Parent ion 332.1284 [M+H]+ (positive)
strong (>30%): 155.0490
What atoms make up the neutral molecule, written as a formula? C21H17NO3. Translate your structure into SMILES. CN1C(=O)C(O)(CC(=O)c2cccc3ccccc23)c2ccccc21. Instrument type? Orbitrap ID-X. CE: NCE 20.
